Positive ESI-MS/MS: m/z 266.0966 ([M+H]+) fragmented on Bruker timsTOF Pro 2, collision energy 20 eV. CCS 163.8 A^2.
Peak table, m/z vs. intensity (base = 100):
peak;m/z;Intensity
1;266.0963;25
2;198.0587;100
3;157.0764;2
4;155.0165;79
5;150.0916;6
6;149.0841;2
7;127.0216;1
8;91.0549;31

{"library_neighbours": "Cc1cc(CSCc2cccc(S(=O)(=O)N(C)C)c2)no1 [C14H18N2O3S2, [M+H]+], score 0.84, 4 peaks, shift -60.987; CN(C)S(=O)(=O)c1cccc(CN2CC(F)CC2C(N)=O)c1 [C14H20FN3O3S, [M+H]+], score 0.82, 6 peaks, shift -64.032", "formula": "C12H15N3O2S", "precursor_ion": "C12H16N3O2S+", "smiles": "CN(C)S(=O)(=O)c1cccc(Cn2cccn2)c1"}
